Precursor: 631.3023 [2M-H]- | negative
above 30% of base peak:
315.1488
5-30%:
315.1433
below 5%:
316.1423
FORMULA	C16H20N4O3
INSTRUMENT	Bruker timsTOF Pro 2
COLLISION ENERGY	20 eV
CCS	248.9
